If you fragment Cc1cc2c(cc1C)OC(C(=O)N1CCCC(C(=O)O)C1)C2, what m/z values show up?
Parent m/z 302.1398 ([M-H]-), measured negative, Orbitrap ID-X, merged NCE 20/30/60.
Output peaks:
128.0714	4
145.0653	8
147.0810	92
172.0764	6
190.0870	2
240.1395	5
258.1497	100
302.1393	94
